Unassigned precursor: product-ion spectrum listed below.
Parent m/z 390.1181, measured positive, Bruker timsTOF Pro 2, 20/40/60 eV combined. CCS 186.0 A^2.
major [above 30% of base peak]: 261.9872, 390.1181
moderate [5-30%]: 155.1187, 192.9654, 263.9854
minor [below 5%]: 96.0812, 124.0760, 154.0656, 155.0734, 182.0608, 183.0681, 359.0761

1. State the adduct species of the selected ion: [M+H]+
2. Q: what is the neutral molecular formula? C19H24BrN3O
3. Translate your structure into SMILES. CNCC1CCCN(C(=O)c2ccc(-c3ccccc3Br)n2C)C1
